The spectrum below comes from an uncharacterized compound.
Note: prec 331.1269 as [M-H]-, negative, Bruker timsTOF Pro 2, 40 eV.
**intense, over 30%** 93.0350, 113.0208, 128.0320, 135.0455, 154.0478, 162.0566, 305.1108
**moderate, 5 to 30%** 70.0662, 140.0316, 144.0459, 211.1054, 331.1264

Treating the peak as [M-H]- leaves a neutral of 331.1269 + 1.0073 = 332.1342 Da.
60 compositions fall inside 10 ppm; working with C18H18F2N2O2 (+1.6 ppm; RDBE 10).
Peak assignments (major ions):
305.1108 C16H15F2N2O2-, loss of acetylene (C2H2)
162.0566 C9H8NO2-, loss of C9H9F2N
154.0478 C8H6F2N-, loss of C10H11NO2
135.0455 C8H7O2-, loss of C10H10F2N2
128.0320 C6H4F2N-, loss of C12H13NO2
113.0208 C6H3F2-, loss of C12H14N2O2
93.0350 C6H5O-, loss of C12H12F2N2O
Explained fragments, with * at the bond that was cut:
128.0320 *N(*)c1ccc(F)c(F)c1
113.0208 *c1ccc(F)c(F)c1
93.0350 *c1ccccc1O
Compound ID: 2-[4-(3,4-difluorophenyl)-1,4-diazepane-1-carbonyl]phenol; molecular formula C18H18F2N2O2; SMILES O=C(c1ccccc1O)N1CCCN(c2ccc(F)c(F)c2)CC1
